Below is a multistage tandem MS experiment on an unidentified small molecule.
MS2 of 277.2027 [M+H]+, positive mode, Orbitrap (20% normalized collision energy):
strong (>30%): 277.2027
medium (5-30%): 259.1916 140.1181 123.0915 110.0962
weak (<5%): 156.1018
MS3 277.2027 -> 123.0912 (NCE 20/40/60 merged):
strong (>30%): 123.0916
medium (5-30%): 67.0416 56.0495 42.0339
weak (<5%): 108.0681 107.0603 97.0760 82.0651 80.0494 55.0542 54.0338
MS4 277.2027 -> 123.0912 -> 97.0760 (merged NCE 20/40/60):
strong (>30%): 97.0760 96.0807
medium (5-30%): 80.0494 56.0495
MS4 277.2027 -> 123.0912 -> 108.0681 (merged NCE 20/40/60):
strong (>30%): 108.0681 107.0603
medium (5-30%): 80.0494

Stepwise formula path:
C15H25N4O+ -(C8H14N2O)-> C7H11N2+ -(C2H2)-> C5H9N2+
C15H25N4O+ -(C8H14N2O)-> C7H11N2+ -(CH3)-> C6H8N2+
{"formula": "C15H24N4O", "smiles": "c1c(CCNC(=O)C23CCCC2NCC3)nn(C)c1C"}
